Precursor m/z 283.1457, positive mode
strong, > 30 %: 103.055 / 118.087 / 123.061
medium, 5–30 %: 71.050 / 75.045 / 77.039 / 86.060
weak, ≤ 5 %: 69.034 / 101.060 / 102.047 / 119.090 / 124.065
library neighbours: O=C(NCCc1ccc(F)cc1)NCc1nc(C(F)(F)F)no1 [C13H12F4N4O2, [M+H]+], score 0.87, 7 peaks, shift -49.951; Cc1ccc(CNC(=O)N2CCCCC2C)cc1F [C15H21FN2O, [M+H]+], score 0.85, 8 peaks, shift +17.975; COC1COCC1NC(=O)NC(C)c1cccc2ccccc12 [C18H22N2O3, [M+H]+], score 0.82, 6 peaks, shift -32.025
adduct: [M+H]+
candidate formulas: C15H23O3P (-0.2 ppm), C14H19FN2O3 (+1.6 ppm), C10H18N8S (+3.2 ppm), C12H24FO4P (-4.3 ppm), C17H18N2O2 (+5.7 ppm); 23 CHNOPSFCl formulas within 10 ppm
formula: C14H19FN2O3
fragments: 123.061 C8H8F+; 118.087 C5H12NO2+; 86.060 C4H8NO+; 75.045 C3H7O2+; 71.050 C4H7O+
groups: methoxy; urea; benzene ring; aryl fluoride
smiles: COC1COCC1NC(=O)NC(C)c1ccc(F)cc1
instrument: Bruker timsTOF Pro 2
collision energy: 40 eV
ccs: 159.7
